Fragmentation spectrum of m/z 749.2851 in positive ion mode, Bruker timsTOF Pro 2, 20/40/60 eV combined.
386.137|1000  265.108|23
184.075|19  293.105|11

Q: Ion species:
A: [2M+Na]+
Q: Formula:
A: C22H21NO4
Q: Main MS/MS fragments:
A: 386.137 C22H21NNaO4+
Q: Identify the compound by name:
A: 6-methoxy-1-[3-(phenoxymethyl)furan-2-carbonyl]-1,2,3,4-tetrahydroquinoline
Q: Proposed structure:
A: COc1ccc2c(c1)CCCN2C(=O)c1occc1COc1ccccc1
